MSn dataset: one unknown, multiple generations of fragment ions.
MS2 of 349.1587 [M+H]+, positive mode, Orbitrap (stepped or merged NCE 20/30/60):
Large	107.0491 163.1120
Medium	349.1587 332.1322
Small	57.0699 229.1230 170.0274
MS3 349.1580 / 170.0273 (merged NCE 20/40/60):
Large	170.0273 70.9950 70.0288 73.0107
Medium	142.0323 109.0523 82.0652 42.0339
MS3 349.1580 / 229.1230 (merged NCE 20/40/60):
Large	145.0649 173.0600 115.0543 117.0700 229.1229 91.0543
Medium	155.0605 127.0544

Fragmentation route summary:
C18H25N2O3S+, minus C11H17NO gives C7H8NO2S+
C18H25N2O3S+, minus C3H8N2OS gives C15H17O2+
1. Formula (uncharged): C18H24N2O3S
2. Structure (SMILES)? CCCCOc1ccc(CCC=C2SC(=O)N(CCN)C2=O)cc1
